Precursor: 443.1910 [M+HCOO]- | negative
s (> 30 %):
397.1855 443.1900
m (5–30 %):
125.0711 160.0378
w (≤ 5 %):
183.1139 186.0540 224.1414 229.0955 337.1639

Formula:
C19H25F3N4O2
Annotated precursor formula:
C20H26F3N4O4-
Structure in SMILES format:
CC(=O)N1CCC(NC(=O)NC2CCN(c3ccccc3C(F)(F)F)C2)CC1
Instrument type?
Bruker timsTOF Pro 2
Collision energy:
stepped 20/40/60 eV
CCS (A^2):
204.4
